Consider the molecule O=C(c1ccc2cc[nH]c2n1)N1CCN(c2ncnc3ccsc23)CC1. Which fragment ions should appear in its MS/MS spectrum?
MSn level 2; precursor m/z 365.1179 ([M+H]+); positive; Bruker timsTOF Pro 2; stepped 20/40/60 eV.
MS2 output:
m/e        Relative   Annotation
90.035     3
117.045    100        C7H5N2+
135.056    4
145.040    29         C8H5N2O+
178.044    3          C8H8N3S+
188.082    3          C10H10N3O+
214.098    8          C12H12N3O+
221.086    4          C10H13N4S+
365.119    61         C18H17N6OS+
